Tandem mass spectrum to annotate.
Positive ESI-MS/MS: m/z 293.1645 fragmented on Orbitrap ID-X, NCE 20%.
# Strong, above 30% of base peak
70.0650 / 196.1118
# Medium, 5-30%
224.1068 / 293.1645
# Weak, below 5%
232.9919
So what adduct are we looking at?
[M+H-H2O]+
exact_mass_neutral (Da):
310.1681
Elemental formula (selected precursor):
C19H21N2O+
The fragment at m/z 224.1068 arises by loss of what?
C4H7N
Suggest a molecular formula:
C19H22N2O2
Substructures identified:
amide, alcohol, secondary amine, benzene ring, pyrrolidine
Translate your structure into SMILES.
O=C(NC(c1ccccc1)C(O)c1ccccc1)C1CCCN1
